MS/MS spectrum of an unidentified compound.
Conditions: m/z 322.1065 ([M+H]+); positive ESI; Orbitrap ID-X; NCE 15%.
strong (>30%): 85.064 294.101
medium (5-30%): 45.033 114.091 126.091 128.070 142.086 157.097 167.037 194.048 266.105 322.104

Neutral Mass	321.0993
Precursor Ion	C14H17ClN5O2+
Fragments	142.086 C7H12NO2+, 128.070 C6H10NO2+, 126.091 C7H12NO+, 114.091 C6H12NO+, 85.064 C5H9O+, 45.033 C2H5O+
Formula	C14H16ClN5O2
Rdbe	9
Groups	amide; methoxy; benzene ring; aryl chloride
Smiles	COC1(C)CN(C(=O)Cn2nnc(-c3ccc(Cl)cc3)n2)C1
